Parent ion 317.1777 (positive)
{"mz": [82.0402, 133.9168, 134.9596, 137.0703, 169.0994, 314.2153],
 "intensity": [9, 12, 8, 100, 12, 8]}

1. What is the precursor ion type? [M+H]+
2. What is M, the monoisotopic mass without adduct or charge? 316.1699
3. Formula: C17H21FN4O
4. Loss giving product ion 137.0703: C10H13FN2
5. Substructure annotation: amide; primary amine; benzene ring; pyrrolidine; pyrazole; aryl fluoride
6. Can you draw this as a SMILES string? n1(C)nc(C)c(C(=O)N2CC(N)C(c3cccc(F)c3)C2)c1C
7. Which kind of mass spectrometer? Bruker timsTOF Pro 2
8. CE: stepped 20/40/60 eV
9. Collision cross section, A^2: 196.9
